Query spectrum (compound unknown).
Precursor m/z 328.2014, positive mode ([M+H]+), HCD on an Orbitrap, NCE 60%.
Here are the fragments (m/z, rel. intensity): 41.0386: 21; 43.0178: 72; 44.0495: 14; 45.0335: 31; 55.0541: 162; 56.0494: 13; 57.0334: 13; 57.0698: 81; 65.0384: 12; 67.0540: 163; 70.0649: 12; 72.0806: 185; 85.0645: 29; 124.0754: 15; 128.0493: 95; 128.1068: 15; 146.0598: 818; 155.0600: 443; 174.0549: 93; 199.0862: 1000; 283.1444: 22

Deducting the [M+H]+ adduct from the precursor gives 328.2014 - 1.0073 = 327.1941 Da.
13 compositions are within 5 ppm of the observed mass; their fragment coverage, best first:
C19H25N3O2 -1.7 ppm, 100%
C9H23F2N9O2 -0.5 ppm, 72%
C10H27FN7O2P -2.0 ppm, 58%
C11H27ClFN7O -2.6 ppm, 53%
Fragment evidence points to C19H25N3O2; deviation -1.7 ppm, 9 rings plus double bonds.
Peak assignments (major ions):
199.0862 C12H11N2O+, loss of C7H15NO
155.0600 C10H7N2+, loss of C9H19NO2
72.0806 C4H10N+, loss of C15H16N2O2
67.0540 C5H7+, loss of C14H19N3O2
55.0541 C4H7+, loss of C15H19N3O2
For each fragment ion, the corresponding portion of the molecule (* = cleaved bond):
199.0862 *CCN(*)C(=O)c1ccc2ccccc2n1
72.0806 *CCN(C)C
Verdict: CN(C)CCN(C(=O)c1ccc2ccccc2n1)C1CCOCC1 (formula C19H25N3O2).
